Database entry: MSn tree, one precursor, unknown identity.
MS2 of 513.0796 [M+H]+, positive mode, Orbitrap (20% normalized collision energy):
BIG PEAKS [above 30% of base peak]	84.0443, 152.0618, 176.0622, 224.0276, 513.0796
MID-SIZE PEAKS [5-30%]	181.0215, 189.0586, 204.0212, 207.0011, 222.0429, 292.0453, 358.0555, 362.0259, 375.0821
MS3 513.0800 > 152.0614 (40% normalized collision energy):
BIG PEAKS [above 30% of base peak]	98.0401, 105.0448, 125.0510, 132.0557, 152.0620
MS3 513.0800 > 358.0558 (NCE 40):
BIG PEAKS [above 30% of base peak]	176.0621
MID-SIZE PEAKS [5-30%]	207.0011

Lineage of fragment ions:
C24H17Cl2F2N6O+ -(C17H10Cl2FN3O)-> C7H7FN3+
formula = C24H16Cl2F2N6O
smiles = CC1=C(C(=O)Nc2cc3cn[nH]c3cc2F)C(c2ccc(Cl)cc2F)N=C(c2ccnc(Cl)c2)N1
